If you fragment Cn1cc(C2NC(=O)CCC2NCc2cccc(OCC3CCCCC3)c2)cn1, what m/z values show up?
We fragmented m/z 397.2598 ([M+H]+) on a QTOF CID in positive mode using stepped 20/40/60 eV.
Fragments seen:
  Peak m/z       Int.
---------------------
    77.038         21
    79.054         18
    91.054         16
    93.070         13
    95.061         13
    95.086         60
   107.049         86
   177.090         11
   203.143         69
   284.142         14
   380.234        100
   397.261         57
